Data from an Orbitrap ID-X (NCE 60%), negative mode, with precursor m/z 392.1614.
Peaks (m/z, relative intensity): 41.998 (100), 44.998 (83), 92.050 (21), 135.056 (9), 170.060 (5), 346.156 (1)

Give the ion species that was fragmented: [M+HCOO]-
Exact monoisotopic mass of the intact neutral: 347.1634
Elemental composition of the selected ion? C22H22N3O4-
Key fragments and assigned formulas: 135.056 C7H7N2O-; 92.050 C6H6N-; 41.998 CNO-
Composition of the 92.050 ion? C6H6N-
Assign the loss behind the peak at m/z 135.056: C15H15NO3
Do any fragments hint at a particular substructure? 41.998 = cyanate
Molecular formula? C21H21N3O2
DBE: 13
Which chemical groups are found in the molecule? amide, benzene ring, pyridine
Structure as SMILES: C(=O)(NCCCNC(=O)c1cccc2ccccc12)c1ccc(C)nc1
